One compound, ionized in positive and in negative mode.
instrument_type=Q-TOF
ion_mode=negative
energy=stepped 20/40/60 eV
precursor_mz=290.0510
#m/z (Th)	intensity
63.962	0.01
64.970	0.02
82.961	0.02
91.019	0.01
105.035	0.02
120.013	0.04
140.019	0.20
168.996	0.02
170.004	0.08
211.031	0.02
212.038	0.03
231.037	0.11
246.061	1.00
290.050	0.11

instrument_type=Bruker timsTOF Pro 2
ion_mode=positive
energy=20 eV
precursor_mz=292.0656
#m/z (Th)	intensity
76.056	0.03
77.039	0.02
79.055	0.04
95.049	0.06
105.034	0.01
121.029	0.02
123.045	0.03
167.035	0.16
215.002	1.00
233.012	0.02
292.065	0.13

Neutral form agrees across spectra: 291.0583 from 290.0510 as [M-H]-, 291.0583 from 292.0656 as [M+H]+.
What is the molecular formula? C11H14FNO5S
Give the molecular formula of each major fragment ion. from the [M+H]+ precursor, 215.002 C8H7O5S+; 95.049 C6H7O+; 79.055 C6H7+; 76.056 C3H7FN+
Deduced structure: COc1cc(C(=O)O)ccc1S(=O)(=O)N(C)CCF
Name: 4-[(2-fluoroethyl)(methyl)sulfamoyl]-3-methoxybenzoic acid
